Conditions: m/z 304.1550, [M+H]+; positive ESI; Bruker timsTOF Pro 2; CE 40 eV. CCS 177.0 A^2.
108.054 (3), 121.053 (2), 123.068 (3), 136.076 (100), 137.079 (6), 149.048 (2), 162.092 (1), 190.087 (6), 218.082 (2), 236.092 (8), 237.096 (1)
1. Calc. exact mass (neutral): 303.1471
2. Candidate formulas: C14H22FNO5 (-1.6 ppm), C17H21NO4 (+2.2 ppm), C11H23F2NO6 (-5.3 ppm); 23 CHNOPSFCl formulas within 10 ppm
3. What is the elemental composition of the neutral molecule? C17H21NO4
4. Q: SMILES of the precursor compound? COc1ccc(N2CC(C(=O)OC(C)C3CC3)CC2=O)cc1
5. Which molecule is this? 1-cyclopropylethyl 1-(4-methoxyphenyl)-5-oxopyrrolidine-3-carboxylate
